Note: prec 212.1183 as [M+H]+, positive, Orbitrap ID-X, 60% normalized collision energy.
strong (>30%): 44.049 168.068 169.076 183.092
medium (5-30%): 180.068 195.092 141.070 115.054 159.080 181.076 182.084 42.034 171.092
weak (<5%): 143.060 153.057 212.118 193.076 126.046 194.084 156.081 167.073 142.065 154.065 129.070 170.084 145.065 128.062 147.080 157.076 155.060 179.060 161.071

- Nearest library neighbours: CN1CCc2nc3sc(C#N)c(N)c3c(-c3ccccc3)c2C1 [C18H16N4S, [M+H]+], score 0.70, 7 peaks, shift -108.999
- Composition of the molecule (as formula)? C13H13N3
- Main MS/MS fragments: 169.076 C11H9N2+, 168.068 C11H8N2+, 44.049 C2H6N+
- Suggested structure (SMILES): c1cnc2cc3c(cc2n1)C1CNCC3C1
- Record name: Varenicline
